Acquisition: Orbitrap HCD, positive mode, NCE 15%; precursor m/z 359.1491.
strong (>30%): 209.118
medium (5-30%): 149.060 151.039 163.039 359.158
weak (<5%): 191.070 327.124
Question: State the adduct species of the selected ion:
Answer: [M+H-H2O]+
Question: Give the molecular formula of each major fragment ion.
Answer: 327.124 C19H19O5+; 209.118 C12H17O3+; 163.039 C9H7O3+; 151.039 C8H7O3+; 149.060 C9H9O2+
Question: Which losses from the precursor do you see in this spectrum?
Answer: CH4O (methanol) to 327.124
Question: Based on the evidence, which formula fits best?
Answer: C20H24O7
Question: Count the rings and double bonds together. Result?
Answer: 9
Question: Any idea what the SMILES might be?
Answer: COc1cc(C(=O)O)ccc1OC(C)Cc1cc(OC)c(OC)c(OC)c1
